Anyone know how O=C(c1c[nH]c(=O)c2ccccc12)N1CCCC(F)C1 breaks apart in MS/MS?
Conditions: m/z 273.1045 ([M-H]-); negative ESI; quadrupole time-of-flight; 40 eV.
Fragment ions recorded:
small peaks (below 5%):
169.0411 [C10H5N2O-]
mid-size peaks (5-30%):
144.0465, 171.0317 [C10H5NO2-], 199.0520 [C11H7N2O2-], 225.0666 [C13H9N2O2-]
big peaks (above 30% of base peak):
143.0373 [C9H5NO-], 253.0981 [C15H13N2O2-]
CCS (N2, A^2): 173.9
